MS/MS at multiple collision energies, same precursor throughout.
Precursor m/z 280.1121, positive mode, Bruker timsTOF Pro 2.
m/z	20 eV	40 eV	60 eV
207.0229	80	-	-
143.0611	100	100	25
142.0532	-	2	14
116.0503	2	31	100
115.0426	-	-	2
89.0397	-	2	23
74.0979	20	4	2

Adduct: [M+H]+
Formula: C13H17N3O2S
Smiles: n1cccc2cccc(NS(=O)(=O)N(CC)CC)c12
